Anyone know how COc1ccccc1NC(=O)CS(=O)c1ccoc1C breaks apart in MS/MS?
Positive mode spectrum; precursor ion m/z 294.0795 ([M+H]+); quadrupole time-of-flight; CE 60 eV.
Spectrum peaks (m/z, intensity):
**Abundant, 30-100%** 80.050 [C5H6N+]	108.045 [C6H6NO+]
**Less abundant, 5-30%** 77.039 [C6H5+]	91.055 [C7H7+]	92.050 [C6H6N+]	93.058 [C6H7N+]	94.066 [C6H8N+]	104.050 [C7H6N+]	106.066 [C7H8N+]	120.045 [C7H6NO+]	134.061 [C8H8NO+]	135.032 [C7H5NO2+]
Collision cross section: 239.9
